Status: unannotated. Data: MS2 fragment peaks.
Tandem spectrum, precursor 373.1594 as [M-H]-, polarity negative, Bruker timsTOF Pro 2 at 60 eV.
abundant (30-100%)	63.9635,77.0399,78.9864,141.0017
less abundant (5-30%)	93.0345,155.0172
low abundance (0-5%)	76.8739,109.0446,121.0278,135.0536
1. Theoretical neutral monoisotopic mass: 374.1664
2. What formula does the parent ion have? C20H25N2O3S-
3. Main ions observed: 141.0017 C6H5O2S-, 78.9864 CH3O2S-, 77.0399 C6H5-
4. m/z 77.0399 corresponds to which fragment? C6H5-
5. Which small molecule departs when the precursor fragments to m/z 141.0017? C14H20N2O
6. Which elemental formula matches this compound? C20H26N2O3S
7. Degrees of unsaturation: 9
8. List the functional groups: amide; benzene ring
9. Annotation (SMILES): C1(n2cccc2C(=O)NC(CC)CS(=O)(=O)c2ccccc2)CCCC1
